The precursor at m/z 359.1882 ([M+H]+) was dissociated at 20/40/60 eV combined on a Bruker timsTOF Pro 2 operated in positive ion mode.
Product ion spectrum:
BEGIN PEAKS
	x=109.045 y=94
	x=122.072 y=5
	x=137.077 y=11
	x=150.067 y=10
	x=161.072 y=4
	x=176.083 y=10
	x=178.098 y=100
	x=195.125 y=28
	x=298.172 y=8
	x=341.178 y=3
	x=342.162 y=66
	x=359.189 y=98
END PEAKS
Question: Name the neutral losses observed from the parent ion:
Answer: H3N (ammonia) to 342.162
Question: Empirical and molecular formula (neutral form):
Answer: C19H23FN4O2
Question: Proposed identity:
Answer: 2-{1-[3-(2-fluorophenyl)-2-methylpropanoyl]piperidin-4-yl}-1H-imidazole-4-carboxamide
Question: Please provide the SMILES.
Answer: CC(Cc1ccccc1F)C(=O)N1CCC(c2nc(C(N)=O)c[nH]2)CC1
